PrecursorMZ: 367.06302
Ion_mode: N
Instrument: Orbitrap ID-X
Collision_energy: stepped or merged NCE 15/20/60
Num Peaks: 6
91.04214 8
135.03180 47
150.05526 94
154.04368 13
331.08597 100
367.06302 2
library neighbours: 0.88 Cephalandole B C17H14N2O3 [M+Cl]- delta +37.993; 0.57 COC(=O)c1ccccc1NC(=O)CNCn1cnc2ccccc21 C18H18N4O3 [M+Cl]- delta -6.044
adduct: [M+Cl]-
candidate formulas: C14H20O7S (+1.9 ppm), C15H16N4O3S (-2.1 ppm), C10H19F3N4OS2 (-4.9 ppm); 37 CHNOPSFCl formulas within 5 ppm
formula: C15H16N4O3S
fragments: 331.08597 C15H15N4O3S-; 154.04368 C6H8N3S-; 135.03180 C5H3N4O-; 91.04214 C6H5N-
smiles: C(=O)(OC)c1ccc(NC(=O)Nc2c3c(nn2C)CSC3)cc1
name: methyl 4-{[(2-methyl-2,6-dihydro-4H-thieno[3,4-c]pyrazol-3-yl)carbamoyl]amino}benzoate
